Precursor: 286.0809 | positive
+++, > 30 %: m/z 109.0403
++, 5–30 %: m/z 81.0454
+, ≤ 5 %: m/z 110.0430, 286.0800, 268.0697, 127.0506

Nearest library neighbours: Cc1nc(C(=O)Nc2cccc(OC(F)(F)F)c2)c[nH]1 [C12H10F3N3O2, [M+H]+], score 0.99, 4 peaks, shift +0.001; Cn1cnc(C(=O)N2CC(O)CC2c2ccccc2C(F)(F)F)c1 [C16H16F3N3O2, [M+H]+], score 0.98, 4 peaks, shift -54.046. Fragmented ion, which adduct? [M+H]+. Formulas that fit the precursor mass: C8H12N7O3P (-1.1 ppm), C9H12ClN7O2 (-1.7 ppm), C12H10F3N3O2 (+3.9 ppm); 33 CHNOPSFCl formulas within 10 ppm. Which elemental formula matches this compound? C12H10F3N3O2. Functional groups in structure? amide; benzene ring; imidazole; trifluoromethyl. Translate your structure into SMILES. Cc1nc(C(=O)Nc2ccc(OC(F)(F)F)cc2)c[nH]1. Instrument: Bruker timsTOF Pro 2. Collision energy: stepped 20/40/60 eV.
